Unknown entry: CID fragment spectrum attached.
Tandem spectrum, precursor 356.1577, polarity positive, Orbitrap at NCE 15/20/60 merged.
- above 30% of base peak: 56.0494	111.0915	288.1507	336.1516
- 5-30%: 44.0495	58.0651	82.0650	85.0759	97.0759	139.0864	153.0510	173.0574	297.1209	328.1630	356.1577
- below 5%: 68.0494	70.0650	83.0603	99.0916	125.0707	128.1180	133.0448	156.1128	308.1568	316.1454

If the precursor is [M+H]+, then M = 356.1577 - 1.0073 = 355.1504 Da.
Formula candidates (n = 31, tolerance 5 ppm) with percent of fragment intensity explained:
C11H22FN5O7 +0.3 ppm, 93%
C17H20F3N3O2 -1.0 ppm, 99%
C8H22F4N7O2P -1.3 ppm, 78%
We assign C17H20F3N3O2, which fits the MS/MS peaks best (-1.0 ppm; RDBE = 8).
Top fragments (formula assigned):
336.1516 C17H20F2N3O2+, loss of hydrogen fluoride (FH)
288.1507 C16H19FN3O+, loss of CH2F2O
153.0510 C9H7F2+, loss of C8H14FN3O2
139.0864 C7H11N2O+, loss of C10H10F3NO
111.0915 C6H11N2+, loss of C11H10F3NO2
85.0759 C4H9N2+, loss of C13H12F3NO2
56.0494 C3H6N+, loss of C14H15F3N2O2
For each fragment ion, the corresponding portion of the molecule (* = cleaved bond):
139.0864 *CC(C*)N1CCNC(=O)C1
56.0494 *C1CN(*)C1
The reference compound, C1C(=O)NCCN1C1CN(C(=O)CCc2ccc(C(F)(F)F)cc2)C1, has the formula C17H20F3N3O2.
